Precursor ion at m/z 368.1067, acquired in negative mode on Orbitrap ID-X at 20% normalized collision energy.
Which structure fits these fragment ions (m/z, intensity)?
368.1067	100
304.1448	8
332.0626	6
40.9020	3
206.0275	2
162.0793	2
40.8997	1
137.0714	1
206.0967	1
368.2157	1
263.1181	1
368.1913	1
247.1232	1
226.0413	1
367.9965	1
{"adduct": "[M-H]-", "formula": "C19H19N3O3S", "precursor_ion": "C19H18N3O3S-", "smiles": "CNC(=O)Cc1ccc(NS(=O)(=O)c2c(C)ccc3cccnc23)cc1"}
